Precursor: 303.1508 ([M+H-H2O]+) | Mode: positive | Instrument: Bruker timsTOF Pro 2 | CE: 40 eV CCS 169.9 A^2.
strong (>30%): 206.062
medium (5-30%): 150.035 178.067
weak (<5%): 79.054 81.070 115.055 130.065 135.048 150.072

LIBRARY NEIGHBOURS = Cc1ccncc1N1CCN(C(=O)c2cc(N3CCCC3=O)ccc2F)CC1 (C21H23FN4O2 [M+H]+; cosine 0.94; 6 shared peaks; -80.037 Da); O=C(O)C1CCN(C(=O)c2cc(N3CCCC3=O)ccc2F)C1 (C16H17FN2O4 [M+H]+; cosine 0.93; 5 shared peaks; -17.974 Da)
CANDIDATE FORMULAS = C17H21FN2O3 (+1.5 ppm), C15H23F3N2S (+2.1 ppm), C12H22ClFN6O (+4.1 ppm), C16H26ClFO3 (-4.3 ppm), C25H20 (-7.5 ppm); 34 CHNOPSFCl formulas within 10 ppm
FORMULA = C17H21FN2O3
GROUPS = amide, lactam, alcohol, benzene ring, piperidine, aryl fluoride
SMILES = CC1(O)CCN(C(=O)c2cc(N3CCCC3=O)ccc2F)CC1
